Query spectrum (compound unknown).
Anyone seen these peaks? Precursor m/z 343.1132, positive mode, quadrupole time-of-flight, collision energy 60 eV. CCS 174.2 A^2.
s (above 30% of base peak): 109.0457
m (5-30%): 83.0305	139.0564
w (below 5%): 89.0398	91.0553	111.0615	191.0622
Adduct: [M+H]+
Formula: C15H19FN2O4S
Smiles: C(C)(C)(C)c1nnc(CS(=O)(=O)Cc2cc(F)ccc2OC)o1
Name: 2-tert-butyl-5-{[(5-fluoro-2-methoxyphenyl)methanesulfonyl]methyl}-1,3,4-oxadiazole
